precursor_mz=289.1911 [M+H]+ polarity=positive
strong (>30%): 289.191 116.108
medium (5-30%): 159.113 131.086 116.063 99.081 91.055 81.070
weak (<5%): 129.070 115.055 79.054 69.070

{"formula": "C17H24N2O2", "fragments": "131.086 C10H11+, 116.108 C6H14NO+, 99.081 C6H11O+", "name": "3-(2-methyl-2,3-dihydro-1H-inden-2-yl)-1-[1-(oxolan-3-yl)ethyl]urea", "smiles": "CC(NC(=O)NC1(C)Cc2ccccc2C1)C1CCOC1", "instrument": "Bruker timsTOF Pro 2", "collision_energy": "stepped 20/40/60 eV", "ccs": "164.6"}
